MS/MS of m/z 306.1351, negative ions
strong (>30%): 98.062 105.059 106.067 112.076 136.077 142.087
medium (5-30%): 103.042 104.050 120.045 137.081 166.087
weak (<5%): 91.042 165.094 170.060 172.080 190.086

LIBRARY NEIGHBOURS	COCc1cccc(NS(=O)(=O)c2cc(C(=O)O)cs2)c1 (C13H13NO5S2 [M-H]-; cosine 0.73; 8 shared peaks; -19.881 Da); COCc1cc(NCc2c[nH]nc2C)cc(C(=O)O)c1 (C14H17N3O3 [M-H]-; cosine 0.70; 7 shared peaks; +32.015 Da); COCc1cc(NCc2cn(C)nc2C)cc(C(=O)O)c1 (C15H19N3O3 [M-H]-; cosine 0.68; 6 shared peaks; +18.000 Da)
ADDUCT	[M-H]-
NEUTRAL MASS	307.1420
FORMULA	C16H21NO5
PRECURSOR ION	C16H20NO5-
FRAGMENTS	142.087 C7H12NO2-; 136.077 C8H10NO-; 120.045 C7H6NO-; 112.076 C6H10NO-; 106.067 C7H8N-; 105.059 C7H7N-; 103.042 C7H5N-; 98.062 C5H8NO-
SMILES	COCc1cc(NC(=O)C2CCOC(C)C2)cc(C(=O)O)c1
INSTRUMENT	Bruker timsTOF Pro 2
COLLISION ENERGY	60 eV
CCS	182.8
